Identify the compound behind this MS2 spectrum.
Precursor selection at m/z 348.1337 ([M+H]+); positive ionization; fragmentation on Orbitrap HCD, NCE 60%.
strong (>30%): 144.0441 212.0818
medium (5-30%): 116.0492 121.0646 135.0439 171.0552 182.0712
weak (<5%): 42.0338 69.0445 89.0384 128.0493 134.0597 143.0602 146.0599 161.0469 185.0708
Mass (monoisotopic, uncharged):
347.1270
Q: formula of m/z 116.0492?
C8H6N+
Provide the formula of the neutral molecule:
C20H17N3O3
SMILES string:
COc1ccc(C(=O)Cn2c(-c3nnc(C)o3)cc3ccccc32)cc1
